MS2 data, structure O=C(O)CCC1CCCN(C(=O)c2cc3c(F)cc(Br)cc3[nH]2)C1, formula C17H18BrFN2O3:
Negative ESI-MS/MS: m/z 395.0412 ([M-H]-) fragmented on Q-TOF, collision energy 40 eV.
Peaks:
idx	Mass	Relative intensity (%)
1	395.040	31
2	377.030	73
3	351.052	100
4	333.039	4
5	321.004	12
6	271.124	5
7	254.957	2
8	238.938	3
9	211.952	70
10	210.943	10
11	156.103	4
12	78.918	27
